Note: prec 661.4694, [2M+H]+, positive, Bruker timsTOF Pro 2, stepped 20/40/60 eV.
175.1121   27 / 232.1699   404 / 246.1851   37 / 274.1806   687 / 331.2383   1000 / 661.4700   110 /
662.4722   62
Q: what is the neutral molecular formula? C20H30N2O2. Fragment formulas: 331.2383 C20H31N2O2+; 274.1806 C17H24NO2+; 246.1851 C16H24NO+; 232.1699 C15H22NO+. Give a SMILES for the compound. O=C(CC12CC3CC(C1)CC(CC(=O)NC1CC1)(C3)C2)NC1CC1.
